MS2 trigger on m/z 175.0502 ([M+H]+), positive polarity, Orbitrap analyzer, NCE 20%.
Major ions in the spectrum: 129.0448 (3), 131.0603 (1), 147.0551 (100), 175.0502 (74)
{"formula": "C9H6N2O2", "groups": "carboxylic acid, pyridine", "smiles": "O=C(O)c1ccc2cccnc2n1"}
